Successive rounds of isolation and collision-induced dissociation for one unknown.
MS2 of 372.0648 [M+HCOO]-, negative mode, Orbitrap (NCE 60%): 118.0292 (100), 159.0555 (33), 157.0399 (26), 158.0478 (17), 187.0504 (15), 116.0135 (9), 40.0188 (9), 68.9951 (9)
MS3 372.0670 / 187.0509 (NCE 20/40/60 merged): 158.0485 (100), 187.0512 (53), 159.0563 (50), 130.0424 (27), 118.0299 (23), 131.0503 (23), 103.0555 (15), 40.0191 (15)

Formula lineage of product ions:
C17H14N3O5S-, minus C7H7NO3S gives C10H7N2O2-
Formula: C16H13N3O3S
Smiles: O1COc2ccc(-c3cc(C(=O)NCc4ccsc4)[nH]n3)cc21
